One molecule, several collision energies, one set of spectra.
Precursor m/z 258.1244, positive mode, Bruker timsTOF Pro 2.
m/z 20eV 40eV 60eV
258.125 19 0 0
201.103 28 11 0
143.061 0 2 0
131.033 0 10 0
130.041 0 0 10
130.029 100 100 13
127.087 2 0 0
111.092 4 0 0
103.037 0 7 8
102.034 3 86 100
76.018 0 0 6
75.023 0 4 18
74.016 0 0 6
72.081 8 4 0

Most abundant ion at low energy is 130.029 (C8H4NO+); at high energy it is 102.034 (C7H4N+).
Question: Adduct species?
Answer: [M+H]+
Question: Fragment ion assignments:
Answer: 201.103 C12H13N2O+; 130.029 C8H4NO+; 102.034 C7H4N+; 75.023 C6H3+
Question: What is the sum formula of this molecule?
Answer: C14H15N3O2
Question: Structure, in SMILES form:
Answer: CC1CN(C(=O)c2cccc(C#N)c2)CC(=O)N1C
